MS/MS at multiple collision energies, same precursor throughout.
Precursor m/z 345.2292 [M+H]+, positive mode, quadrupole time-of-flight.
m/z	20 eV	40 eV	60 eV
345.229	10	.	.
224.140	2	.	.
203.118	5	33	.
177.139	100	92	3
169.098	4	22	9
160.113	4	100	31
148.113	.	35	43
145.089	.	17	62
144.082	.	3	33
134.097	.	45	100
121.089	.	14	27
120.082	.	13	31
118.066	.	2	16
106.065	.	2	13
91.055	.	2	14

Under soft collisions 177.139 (C11H17N2+) leads; under hard collisions 134.097 (C9H12N+) leads.
fragments	203.118 C12H15N2O+, 177.139 C11H17N2+, 169.098 C8H13N2O2+, 160.113 C11H14N+, 148.113 C10H14N+, 145.089 C10H11N+, 144.082 C10H10N+, 134.097 C9H12N+
formula	C19H28N4O2
smiles	N(CC1CCN(C)C(=O)C1)C(=O)N1Cc2ccccc2N(C)CC1C
